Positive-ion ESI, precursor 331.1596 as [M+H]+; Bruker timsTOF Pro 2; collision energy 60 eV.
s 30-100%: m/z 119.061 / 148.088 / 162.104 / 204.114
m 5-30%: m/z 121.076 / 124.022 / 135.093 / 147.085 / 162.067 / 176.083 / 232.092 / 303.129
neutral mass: 330.1514
precursor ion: C17H23N4OS+
fragments: 204.114 C11H14N3O+; 176.083 C9H10N3O+; 162.104 C9H12N3+; 148.088 C8H10N3+; 119.061 C7H7N2+
formula: C17H22N4OS
rdbe: 9
groups: aniline nitrogen; morpholine; thiazole; pyrimidine
smiles: Cc1cc(N2CCOC(c3nc(C)cs3)C2)nc(C2CCC2)n1
